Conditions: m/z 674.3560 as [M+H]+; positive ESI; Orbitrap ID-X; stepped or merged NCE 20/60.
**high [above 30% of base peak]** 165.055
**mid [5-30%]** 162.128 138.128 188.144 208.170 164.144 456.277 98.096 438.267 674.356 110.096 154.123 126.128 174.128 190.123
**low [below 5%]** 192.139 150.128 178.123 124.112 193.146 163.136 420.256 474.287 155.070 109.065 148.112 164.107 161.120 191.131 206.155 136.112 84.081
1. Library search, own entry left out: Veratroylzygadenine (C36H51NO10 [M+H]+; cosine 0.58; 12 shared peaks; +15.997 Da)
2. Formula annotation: C36H51NO11
3. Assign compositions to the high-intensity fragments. 208.170 C13H22NO+; 188.144 C13H18N+; 165.055 C9H9O3+; 162.128 C11H16N+; 138.128 C9H16N+
4. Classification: Lipids and lipid-like molecules > Steroids and steroid derivatives > Steroidal alkaloids
5. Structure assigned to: veratridine
6. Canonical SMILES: COc1ccc(C(=O)OC2CCC3(C)C4CCC5C6(O)CC(O)C7(O)C(CN8CC(C)CCC8C7(C)O)C6(O)CC53OC24O)cc1OC
